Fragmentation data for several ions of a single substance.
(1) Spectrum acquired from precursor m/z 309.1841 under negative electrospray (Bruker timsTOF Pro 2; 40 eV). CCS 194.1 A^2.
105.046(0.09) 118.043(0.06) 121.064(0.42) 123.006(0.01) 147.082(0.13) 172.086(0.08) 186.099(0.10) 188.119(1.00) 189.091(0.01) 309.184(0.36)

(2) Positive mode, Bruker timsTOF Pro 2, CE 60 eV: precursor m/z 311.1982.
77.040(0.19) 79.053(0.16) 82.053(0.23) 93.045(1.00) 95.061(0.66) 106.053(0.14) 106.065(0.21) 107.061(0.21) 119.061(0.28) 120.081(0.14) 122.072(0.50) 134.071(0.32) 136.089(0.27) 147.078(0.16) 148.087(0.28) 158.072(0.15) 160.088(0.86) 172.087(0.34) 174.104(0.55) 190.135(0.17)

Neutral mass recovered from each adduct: 310.1914 from 309.1841 as [M-H]-, 310.1909 from 311.1982 as [M+H]+.
Q: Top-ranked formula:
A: C17H22N6
Q: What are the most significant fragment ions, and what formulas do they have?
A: from the [M+H]+ precursor, 174.104 C10H12N3+, 160.088 C9H10N3+, 122.072 C6H8N3+, 95.061 C5H7N2+, 93.045 C5H5N2+
Q: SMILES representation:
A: Cc1nccnc1N1CC(c2nc(C3CC3)n[nH]2)C(C2CC2)C1
Q: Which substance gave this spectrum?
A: 2-[(3R,4R)-3-cyclopropyl-4-(3-cyclopropyl-1H-1,2,4-triazol-5-yl)pyrrolidin-1-yl]-3-methylpyrazine
